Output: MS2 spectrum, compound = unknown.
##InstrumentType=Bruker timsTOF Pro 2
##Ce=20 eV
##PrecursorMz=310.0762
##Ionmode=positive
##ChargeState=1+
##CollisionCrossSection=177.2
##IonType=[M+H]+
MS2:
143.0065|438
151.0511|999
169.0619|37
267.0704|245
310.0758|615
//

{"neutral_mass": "309.0680", "precursor_ion": "C14H14ClFN3O2+", "fragments": "151.0511 C7H7N2O2+, 143.0065 C7H5ClF+", "formula": "C14H13ClFN3O2", "rdbe": "9", "groups": "amide, benzene ring, imidazole, aryl fluoride, aryl chloride", "smiles": "C1Cn2cc(C(=O)NCc3ccc(F)c(Cl)c3)nc2CO1"}
